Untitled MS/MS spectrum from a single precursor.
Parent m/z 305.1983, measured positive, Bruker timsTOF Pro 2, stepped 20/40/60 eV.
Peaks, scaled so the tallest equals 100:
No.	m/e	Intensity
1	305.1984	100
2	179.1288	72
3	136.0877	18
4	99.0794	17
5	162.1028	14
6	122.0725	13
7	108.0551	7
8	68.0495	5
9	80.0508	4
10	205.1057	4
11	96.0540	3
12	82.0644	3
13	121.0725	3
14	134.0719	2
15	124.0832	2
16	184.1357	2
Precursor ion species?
[M+H]+
Molecular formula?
C16H24N4O2
Predicted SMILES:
CC1OCCCC1C(=O)N1CCCN(c2cccnn2)CC1
